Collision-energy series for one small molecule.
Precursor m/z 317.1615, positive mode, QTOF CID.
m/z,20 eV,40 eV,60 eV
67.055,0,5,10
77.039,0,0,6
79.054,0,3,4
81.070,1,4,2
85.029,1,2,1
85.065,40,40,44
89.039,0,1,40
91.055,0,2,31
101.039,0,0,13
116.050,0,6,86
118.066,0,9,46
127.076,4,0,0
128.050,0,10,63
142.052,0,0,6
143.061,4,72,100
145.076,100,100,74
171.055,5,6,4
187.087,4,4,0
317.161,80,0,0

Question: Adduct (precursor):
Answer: [M+H]+
Question: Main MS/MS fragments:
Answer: 143.061 C9H7N2+; 128.050 C9H6N+; 118.066 C8H8N+; 116.050 C8H6N+; 91.055 C7H7+; 89.039 C7H5+; 85.065 C5H9O+
Question: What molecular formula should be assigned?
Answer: C16H20N4O3
Question: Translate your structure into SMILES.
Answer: O=C(CC1CCCCO1)Nc1ccc(-n2cc(CO)nn2)cc1
